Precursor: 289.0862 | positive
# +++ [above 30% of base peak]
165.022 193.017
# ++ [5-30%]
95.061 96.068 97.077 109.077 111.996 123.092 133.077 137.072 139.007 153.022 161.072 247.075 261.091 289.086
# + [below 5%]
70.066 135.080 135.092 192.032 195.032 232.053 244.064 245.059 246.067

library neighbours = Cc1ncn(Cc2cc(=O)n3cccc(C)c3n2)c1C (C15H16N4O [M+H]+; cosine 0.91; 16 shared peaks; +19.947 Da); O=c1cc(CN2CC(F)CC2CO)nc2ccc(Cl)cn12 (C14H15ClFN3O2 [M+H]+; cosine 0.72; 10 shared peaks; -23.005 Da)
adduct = [M+H]+
formula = C14H13ClN4O
smiles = c1(=O)cc(Cn2cnc(C)c2C)nc2ccc(Cl)cn12
instrument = Bruker timsTOF Pro 2
collision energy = 40 eV
